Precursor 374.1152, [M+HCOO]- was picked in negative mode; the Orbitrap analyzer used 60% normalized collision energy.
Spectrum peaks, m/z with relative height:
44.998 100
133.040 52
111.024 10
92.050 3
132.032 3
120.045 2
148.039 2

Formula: C17H16FN3O3
Smiles: O=C(COc1ccccc1F)NCCn1cc(-c2ccoc2)cn1
